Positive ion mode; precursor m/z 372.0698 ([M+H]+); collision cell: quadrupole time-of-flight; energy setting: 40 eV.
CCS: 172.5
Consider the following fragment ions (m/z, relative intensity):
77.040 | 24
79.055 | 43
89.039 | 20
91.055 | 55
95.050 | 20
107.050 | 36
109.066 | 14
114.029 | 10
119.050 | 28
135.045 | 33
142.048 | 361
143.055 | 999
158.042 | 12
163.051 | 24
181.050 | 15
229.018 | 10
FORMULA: C16H15F2NO5S
SMILES: COc1ccc(CC(=O)O)cc1S(=O)(=O)N(C)c1ccc(F)c(F)c1
NAME: 2-{3-[(3,4-difluorophenyl)(methyl)sulfamoyl]-4-methoxyphenyl}acetic acid
